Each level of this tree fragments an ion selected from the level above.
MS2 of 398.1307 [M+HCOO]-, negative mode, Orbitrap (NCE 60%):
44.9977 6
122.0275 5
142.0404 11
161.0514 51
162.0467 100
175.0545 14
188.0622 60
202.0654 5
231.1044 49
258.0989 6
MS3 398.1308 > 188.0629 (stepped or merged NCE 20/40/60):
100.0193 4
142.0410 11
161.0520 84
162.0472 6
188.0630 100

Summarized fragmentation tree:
C16H21FN5O4S- -(C6H14N2O4S)-> C10H7FN3-
{"formula": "C15H20FN5O2S", "smiles": "CC(C)NS(=O)(=O)N1CCN(c2ncnc3c(F)cccc23)CC1"}
